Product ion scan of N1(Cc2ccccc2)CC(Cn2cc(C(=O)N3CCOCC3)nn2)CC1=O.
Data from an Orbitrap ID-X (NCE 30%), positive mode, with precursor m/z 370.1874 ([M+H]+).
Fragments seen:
strong (>30%): 91.0538 215.1180 255.1131 88.0753 255.1491 163.0387
medium (5-30%): 186.0912 82.0648
